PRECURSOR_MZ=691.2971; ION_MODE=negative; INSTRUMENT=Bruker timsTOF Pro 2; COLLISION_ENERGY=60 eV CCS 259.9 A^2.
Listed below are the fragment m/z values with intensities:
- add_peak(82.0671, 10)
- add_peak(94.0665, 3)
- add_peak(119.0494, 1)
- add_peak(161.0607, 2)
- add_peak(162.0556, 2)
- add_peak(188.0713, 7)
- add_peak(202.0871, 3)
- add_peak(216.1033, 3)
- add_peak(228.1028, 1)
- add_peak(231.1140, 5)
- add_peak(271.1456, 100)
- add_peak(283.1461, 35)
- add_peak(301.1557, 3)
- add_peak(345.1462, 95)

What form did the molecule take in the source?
[2M-H]-
So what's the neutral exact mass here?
346.1529
Assign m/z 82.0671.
C5H8N-
Proposed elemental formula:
C18H22N2O5
Degree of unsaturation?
9
Can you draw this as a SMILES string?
O=C(c1ccc2c(c1)COC2)N1CCN(C2(C(=O)O)CCOC2)CC1
